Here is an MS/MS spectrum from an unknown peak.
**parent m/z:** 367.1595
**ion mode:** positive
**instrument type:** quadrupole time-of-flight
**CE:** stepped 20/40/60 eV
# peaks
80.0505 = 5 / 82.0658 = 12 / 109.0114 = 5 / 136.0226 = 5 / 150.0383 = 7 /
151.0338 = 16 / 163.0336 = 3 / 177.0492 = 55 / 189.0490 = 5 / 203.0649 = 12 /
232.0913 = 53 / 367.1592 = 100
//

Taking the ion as [M+H]+, the neutral mass is 367.1595 - 1.0073 = 366.1522 Da.
My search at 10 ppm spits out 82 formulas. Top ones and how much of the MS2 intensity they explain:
C17H23FN4O2S -1.0 ppm, 100%
C20H22N4OS +2.2 ppm, 100%
C12H18N10O4 +2.7 ppm, 86%
C10H20F2N10OS +3.3 ppm, 100%
Tied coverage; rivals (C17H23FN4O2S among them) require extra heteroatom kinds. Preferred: C20H22N4OS, +2.2 ppm, RDBE 12.
What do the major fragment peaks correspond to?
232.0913 C12H14N3S+, loss of C8H9NO
203.0649 C11H11N2S+, loss of C9H12N2O
189.0490 C10H9N2S+, loss of C10H14N2O
177.0492 C9H9N2S+, loss of C11H14N2O
163.0336 C8H7N2S+, loss of C12H16N2O
151.0338 C7H7N2S+, loss of C13H16N2O
136.0226 C7H6NS+, loss of C13H17N3O
82.0658 C5H8N+, loss of C15H15N3OS
80.0505 C5H6N+, loss of C15H17N3OS
Annotation: C1CN(c2nc3ccccc3s2)CCN1CC(=O)Nc1ccccc1C, C20H22N4OS
